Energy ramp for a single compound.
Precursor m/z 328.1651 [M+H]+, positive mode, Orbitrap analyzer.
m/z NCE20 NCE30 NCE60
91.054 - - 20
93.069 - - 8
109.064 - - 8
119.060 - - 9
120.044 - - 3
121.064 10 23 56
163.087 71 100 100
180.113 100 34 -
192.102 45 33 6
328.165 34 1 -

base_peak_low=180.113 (C9H14N3O+); base_peak_high=163.087 (C9H11N2O+)
{"fragments": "192.102 C11H14NO2+, 180.113 C9H14N3O+, 163.087 C9H11N2O+, 121.064 C8H9O+, 91.054 C7H7+", "formula": "C18H21N3O3", "smiles": "COc1ccccc1CC(=O)NCCn1nc(C2CC2)ccc1=O"}
